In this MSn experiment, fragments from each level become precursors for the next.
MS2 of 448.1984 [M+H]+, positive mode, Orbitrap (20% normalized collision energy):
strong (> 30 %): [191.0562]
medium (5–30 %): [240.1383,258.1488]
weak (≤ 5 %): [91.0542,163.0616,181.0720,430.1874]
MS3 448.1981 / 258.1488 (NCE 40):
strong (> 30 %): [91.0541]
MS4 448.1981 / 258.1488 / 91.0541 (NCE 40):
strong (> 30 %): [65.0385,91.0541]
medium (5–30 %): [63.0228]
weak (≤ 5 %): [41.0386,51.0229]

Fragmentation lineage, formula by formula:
C24H26N5O4+, minus C8H6N4O2 gives C16H20NO2+, minus C9H13NO2 gives C7H7+
formula	C24H25N5O4
smiles	c1ccccc1CN(CC(O)c1cccc(OC)c1)C(=O)Cn1cnc2c(cnn2C)c1=O
